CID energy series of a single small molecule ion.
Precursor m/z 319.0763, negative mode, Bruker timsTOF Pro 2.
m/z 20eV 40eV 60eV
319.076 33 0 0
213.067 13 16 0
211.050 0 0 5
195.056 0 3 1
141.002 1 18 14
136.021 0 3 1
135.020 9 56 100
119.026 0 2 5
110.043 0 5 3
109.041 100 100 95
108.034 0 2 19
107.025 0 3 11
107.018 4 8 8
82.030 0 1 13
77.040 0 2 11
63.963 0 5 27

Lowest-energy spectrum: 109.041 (C5H5N2O-) on top. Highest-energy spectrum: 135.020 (C6H3N2O2-) on top.
- Which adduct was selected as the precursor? [M-H]-
- Annotate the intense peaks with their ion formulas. 213.067 C12H9N2O2-; 141.002 C6H5O2S-; 135.020 C6H3N2O2-; 109.041 C5H5N2O-; 108.034 C5H4N2O-; 107.025 C5H3N2O-; 77.040 C6H5-; 63.963 O2S-
- MolecularFormula: C15H16N2O4S
- Top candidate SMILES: CC(C)S(=O)(=O)c1ccccc1C(=O)Nc1cccnc1O
